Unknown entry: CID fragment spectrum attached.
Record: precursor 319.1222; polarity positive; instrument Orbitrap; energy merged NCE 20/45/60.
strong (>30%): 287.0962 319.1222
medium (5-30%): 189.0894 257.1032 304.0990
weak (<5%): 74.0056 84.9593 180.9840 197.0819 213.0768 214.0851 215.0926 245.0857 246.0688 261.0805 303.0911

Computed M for [M+H]+: 319.1222 - 1.0073 = 318.1149
Q: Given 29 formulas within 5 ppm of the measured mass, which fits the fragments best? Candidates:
C11H23FO7S +0.2 ppm, 88%
C15H18N4O2S -0.4 ppm, 95%
C7H20ClFN8OS -1.3 ppm, 79%
Note: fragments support C15H18N4O2S best. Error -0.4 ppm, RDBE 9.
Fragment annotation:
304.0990 C14H16N4O2S+, loss of a methyl radical (CH3)
287.0962 C14H15N4OS+, loss of methanol (CH4O)
261.0805 C12H13N4OS+, loss of C3H6O
257.1032 C13H13N4O2+, loss of C2H6S
Each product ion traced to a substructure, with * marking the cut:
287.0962 *c1ccc(NC(C)=O)cc1Nc1nc(SC)ncc1C
What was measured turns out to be COc1ccc(NC(C)=O)cc1Nc1nc(SC)ncc1C, i.e. C15H18N4O2S.
